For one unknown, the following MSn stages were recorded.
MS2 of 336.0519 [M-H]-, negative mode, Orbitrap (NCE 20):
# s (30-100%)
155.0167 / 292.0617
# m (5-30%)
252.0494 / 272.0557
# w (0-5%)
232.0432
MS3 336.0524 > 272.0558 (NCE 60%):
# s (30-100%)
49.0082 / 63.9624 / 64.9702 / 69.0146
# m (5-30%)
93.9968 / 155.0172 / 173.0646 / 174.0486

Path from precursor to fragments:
C13H13F3NO4S- -(CHFO2)-> C12H12F2NO2S-
Q: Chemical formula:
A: C13H14F3NO4S
Q: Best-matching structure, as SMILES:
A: Cc1cccc(S(=O)(=O)N2CCC(C(=O)O)(C(F)(F)F)C2)c1
